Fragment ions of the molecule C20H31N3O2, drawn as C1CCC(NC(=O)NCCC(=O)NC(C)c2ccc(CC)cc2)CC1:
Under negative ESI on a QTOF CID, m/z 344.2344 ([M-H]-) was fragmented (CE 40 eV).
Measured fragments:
105.070 100 C8H9-
190.124 999 C12H16NO-
202.121 64
219.151 140 C13H19N2O-
